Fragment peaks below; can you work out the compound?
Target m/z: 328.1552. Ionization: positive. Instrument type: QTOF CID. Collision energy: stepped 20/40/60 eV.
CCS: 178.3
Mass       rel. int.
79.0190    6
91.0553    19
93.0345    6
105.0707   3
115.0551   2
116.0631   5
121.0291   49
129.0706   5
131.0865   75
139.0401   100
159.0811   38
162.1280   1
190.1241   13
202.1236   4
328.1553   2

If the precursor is [M+H]+, then M = 328.1552 - 1.0073 = 327.1479 Da.
Neutral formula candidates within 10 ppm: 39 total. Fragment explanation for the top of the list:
C12H21N7O2S +0.5 ppm, 100%
C16H22FNO5 -0.8 ppm, 100%
C19H21NO4 +2.6 ppm, 100%
C14H22ClN5O2 +5.3 ppm, 100%
C13H22N5O3P +5.8 ppm, 100%
Equal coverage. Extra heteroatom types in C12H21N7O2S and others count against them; C19H21NO4 stands (+2.6 ppm, RDBE 10).
Observed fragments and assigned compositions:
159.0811 C11H11O+, loss of C8H11NO3
139.0401 C7H7O3+, loss of C12H15NO
131.0865 C10H11+, loss of C9H11NO4
121.0291 C7H5O2+, loss of C12H17NO2
91.0553 C7H7+, loss of C12H15NO4
Structural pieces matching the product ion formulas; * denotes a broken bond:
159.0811 *C(=O)C1(c2ccccc2C)CC1
139.0401 *Cc1cc(C(=O)O)c(C)o1
131.0865 *C1(c2ccccc2C)CC1
121.0291 *Cc1cc(C(*)=O)c(C)o1
The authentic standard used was 2-methyl-5-({N-methyl-1-[1-(2-methylphenyl)cyclopropyl]formamido}methyl)furan-3-carboxylic acid, C19H21NO4, SMILES Cc1ccccc1C1(C(=O)N(C)Cc2cc(C(=O)O)c(C)o2)CC1.
